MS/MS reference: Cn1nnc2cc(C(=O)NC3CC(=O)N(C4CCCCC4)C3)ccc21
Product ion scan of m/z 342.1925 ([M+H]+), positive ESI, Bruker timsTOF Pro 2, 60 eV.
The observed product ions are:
peak,MZ,Abundance,annotation
1,84.0447,100,C4H6NO+
2,177.0777,27,C8H9N4O+
3,104.0500,19,C7H6N+
4,132.0450,14,
5,77.0388,9,C6H5+
6,83.0862,8,C6H11+
7,106.0654,7,C7H8N+
8,117.0214,6,
9,132.0565,4,C7H6N3+
10,166.1228,4,C10H16NO+
11,134.0716,3,C7H8N3+
12,79.0536,3,C6H7+
13,160.0508,2,C8H6N3O+
CCS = 191.4
